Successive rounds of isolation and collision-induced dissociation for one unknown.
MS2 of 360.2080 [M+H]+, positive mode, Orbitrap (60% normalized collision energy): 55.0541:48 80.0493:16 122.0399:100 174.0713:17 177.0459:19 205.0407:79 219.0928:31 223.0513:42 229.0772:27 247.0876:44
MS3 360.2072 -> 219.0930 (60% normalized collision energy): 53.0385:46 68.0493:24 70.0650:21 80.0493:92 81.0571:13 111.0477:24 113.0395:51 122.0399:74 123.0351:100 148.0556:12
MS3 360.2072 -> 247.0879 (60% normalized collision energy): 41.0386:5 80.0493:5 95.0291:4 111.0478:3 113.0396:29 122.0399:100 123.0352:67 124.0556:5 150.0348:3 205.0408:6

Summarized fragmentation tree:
C20H27FN3O2+ -(C8H15NO)-> C12H12FN2O+
C20H27FN3O2+ -(C7H15N)-> C13H12FN2O2+
Provide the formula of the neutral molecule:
C20H26FN3O2
Annotated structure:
CCCOc1cn(-c2ccc(F)cc2)nc1C(=O)NC1CCCCC1C
